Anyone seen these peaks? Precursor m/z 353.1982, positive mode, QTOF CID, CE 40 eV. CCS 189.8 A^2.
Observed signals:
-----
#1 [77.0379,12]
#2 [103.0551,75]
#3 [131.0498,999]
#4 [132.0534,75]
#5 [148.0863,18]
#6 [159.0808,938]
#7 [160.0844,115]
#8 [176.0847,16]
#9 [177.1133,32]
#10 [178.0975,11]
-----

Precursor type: [M+H]+
Monoisotopic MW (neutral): 352.1899
Parent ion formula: C20H25N4O2+
Assign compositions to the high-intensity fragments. 177.1133 C9H13N4+; 159.0808 C11H11O+; 131.0498 C9H7O+; 103.0551 C8H7+
Which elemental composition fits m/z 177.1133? C9H13N4+
The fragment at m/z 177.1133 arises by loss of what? C11H12O2
Formula: C20H24N4O2
rdbe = 11
Detected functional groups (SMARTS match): amide; benzene ring; piperidine; pyrazole
Structural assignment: NC(=O)c1c[nH]nc1C1CCCN(C(=O)c2ccc(C3CCC3)cc2)C1
